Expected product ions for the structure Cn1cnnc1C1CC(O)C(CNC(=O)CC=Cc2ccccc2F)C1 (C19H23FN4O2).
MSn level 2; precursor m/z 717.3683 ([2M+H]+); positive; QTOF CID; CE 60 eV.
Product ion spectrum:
162.1034:56; 163.0555:9; 179.1300:98; 180.1134:17; 197.1403:71; 197.1705:3; 359.1880:100
